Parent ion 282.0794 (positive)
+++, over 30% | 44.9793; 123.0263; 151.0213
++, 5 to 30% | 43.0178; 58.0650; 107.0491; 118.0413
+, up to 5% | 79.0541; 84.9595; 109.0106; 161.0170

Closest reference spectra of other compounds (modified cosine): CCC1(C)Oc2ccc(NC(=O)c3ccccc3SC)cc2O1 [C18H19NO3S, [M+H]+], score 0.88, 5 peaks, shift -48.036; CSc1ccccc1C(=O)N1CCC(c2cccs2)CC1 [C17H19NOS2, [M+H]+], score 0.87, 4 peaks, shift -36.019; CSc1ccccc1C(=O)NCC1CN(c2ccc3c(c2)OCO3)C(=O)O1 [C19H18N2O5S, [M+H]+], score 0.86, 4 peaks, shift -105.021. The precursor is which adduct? [M+H]+. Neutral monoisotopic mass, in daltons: 281.0722. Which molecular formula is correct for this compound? C13H15NO4S. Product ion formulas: 151.0213 C8H7OS+; 123.0263 C7H7S+; 118.0413 C8H6O+; 107.0491 C7H7O+; 58.0650 C3H8N+; 44.9793 CHS+; 43.0178 C2H3O+. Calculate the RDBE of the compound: 7. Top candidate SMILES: CC(C)(NC(=O)C1CSc2ccccc2O1)C(=O)O. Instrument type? Orbitrap ID-X. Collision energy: NCE 60%.
